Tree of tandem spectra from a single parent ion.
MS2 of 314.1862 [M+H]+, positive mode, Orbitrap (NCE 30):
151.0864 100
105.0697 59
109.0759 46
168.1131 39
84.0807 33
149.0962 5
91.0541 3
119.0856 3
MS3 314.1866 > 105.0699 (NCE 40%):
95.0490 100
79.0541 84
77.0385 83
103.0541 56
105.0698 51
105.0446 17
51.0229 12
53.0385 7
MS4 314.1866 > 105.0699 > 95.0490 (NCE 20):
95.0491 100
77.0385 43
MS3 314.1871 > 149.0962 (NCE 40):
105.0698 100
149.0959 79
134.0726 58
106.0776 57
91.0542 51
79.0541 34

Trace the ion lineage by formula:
C18H24N3O2+ -(C10H15N3O2)-> C8H9+
C18H24N3O2+ -(C8H11N3O)-> C10H13O+
Neutral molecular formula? C18H23N3O2. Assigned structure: Cc1nc(C2(NC(=O)CC(C)c3ccccc3)CCCC2)no1.
